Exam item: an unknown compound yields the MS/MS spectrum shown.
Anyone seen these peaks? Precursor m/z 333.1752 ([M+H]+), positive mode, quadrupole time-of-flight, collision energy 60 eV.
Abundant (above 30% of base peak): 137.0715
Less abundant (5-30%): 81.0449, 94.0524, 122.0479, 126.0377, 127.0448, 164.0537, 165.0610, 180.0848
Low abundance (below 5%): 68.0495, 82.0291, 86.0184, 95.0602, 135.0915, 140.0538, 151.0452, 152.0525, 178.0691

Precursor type [M+H]+; M(neutral) = 333.1752 - 1.0073 = 332.1679 Da.
Searched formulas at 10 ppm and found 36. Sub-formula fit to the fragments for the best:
C14H25FN4O2S -0.9 ppm, 100%
C15H29N2O2PS -2.4 ppm, 100%
C17H24N4OS +2.5 ppm, 100%
C14H28N4OS2 -7.6 ppm, 93%
Tie-break: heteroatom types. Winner C17H24N4OS (+2.5 ppm, RDBE 8); runner-up C14H25FN4O2S needs more element kinds.
So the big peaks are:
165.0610 C9H11NS+, loss of C8H14N3O
164.0537 C9H10NS+, loss of C8H15N3O
137.0715 C7H9N2O+, loss of C10H16N2S
126.0377 C6H8NS+, loss of C11H17N3O
122.0479 C6H6N2O+, loss of C11H19N2S
94.0524 C5H6N2+, loss of C12H19N2OS
81.0449 C4H5N2+, loss of C13H20N2OS
Structural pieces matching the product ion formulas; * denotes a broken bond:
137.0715 *C(=O)c1cc(CC)nn1C
126.0377 *C(*)c1nc(C)c(C)s1
81.0449 *c1cc(*)n(C)n1
Record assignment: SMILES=c1(C)nc(C2CCCN(C(=O)c3cc(CC)nn3C)C2)sc1C; formula=C17H24N4OS
